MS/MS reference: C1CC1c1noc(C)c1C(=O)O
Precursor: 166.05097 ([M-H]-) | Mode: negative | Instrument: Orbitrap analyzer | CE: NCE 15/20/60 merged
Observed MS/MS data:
40.01886|8; 41.00288|3; 55.01846|7; 65.99805|5; 82.02933|86; 107.03726|6; 122.06073|100; 166.05063|22
